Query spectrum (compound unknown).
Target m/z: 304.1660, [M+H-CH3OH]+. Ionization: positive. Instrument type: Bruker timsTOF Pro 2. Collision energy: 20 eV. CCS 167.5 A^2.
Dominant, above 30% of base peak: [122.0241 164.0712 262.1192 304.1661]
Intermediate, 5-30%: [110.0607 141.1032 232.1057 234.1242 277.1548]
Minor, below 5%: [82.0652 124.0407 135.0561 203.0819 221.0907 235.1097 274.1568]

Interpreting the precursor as [M+H-CH3OH]+ gives M = 304.1660 + 31.0189, i.e. 335.1849 Da.
Candidate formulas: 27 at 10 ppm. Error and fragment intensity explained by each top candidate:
C17H25N3O4 +1.3 ppm, 97%
C12H26ClN7O2 +3.8 ppm, 96%
C11H26N7O3P +4.4 ppm, 96%
Unlike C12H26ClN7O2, C17H25N3O4 can explain m/z 235.1097, namely as C12H15N2O3+.
In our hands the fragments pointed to C17H25N3O4: +1.3 ppm, RDBE 7.
How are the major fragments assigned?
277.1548 C15H21N2O3+, loss of hydrogen cyanide (CHN)
262.1192 C13H16N3O3+, loss of propene (C3H6)
234.1242 C12H16N3O2+, loss of C4H6O
164.0712 C9H10NO2+, loss of C7H12N2O
122.0241 C6H4NO2+, loss of C10H18N2O
Matched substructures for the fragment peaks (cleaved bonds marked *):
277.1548 *C1(COC)CCCN1C(=O)c1cccnc1OC(C)C
234.1242 *c1ncccc1C(=O)N1CCCC1(*)C(=O)NC
164.0712 *C(=O)c1cccnc1OC(C)C
122.0241 *Oc1ncccc1C(*)=O
Formula C17H25N3O4 - structure CNC(=O)C1(COC)CCCN1C(=O)c1cccnc1OC(C)C.
Configuration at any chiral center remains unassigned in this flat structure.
